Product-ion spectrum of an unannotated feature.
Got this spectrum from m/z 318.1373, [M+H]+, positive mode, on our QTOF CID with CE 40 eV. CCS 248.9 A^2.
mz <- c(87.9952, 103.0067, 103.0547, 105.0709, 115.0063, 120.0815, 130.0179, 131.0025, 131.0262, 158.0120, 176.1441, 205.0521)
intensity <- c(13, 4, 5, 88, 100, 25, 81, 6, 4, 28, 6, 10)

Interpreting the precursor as [M+H]+ gives M = 318.1373 - 1.0073, i.e. 317.1300 Da.
Within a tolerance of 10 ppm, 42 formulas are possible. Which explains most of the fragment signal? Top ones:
C12H17F2N5O3 +0.2 ppm, 97%
C17H20ClN3O +1.7 ppm, 100%
C16H20N3O2P +2.2 ppm, 100%
C15H16FN5O2 +3.8 ppm, 97%
Equal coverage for C17H20ClN3O and C16H20N3O2P in the MS/MS; the formula we report is C17H20ClN3O (+1.7 ppm, RDBE 9).
Product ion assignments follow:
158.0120 C5H5ClN3O+, loss of C12H16
130.0179 C4H5ClN3+, loss of C13H16O
120.0815 C8H10N+, loss of C9H11ClN2O
115.0063 C4H4ClN2+, loss of C13H17NO
105.0709 C8H9+, loss of C9H12ClN3O
Likely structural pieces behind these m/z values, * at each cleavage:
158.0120 *NC(=O)c1ncncc1Cl
120.0815 *NC(*)c1ccccc1C
115.0063 *c1ncncc1Cl
105.0709 *C(*)c1ccccc1C
The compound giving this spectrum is 5-chloro-N-[3-methyl-1-(2-methylphenyl)butyl]pyrimidine-4-carboxamide, C17H20ClN3O, SMILES Cc1ccccc1C(CC(C)C)NC(=O)c1ncncc1Cl.
